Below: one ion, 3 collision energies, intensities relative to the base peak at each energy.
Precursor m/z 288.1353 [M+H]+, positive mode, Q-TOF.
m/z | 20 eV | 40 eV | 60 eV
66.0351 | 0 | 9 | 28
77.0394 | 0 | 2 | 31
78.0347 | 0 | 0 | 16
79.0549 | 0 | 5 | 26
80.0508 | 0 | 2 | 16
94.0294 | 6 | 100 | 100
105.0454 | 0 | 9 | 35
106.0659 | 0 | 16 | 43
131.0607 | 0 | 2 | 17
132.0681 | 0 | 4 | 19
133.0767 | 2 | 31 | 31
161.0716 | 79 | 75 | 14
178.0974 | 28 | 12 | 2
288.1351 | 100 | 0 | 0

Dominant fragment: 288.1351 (C15H18N3O3+) at low energy, 94.0294 (C5H4NO+) at high energy.
Q: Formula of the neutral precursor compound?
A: C15H17N3O3
Q: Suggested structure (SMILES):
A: Cc1nc(C2CC2)ncc1C(=O)NC1CC2(C(=O)O)CC12
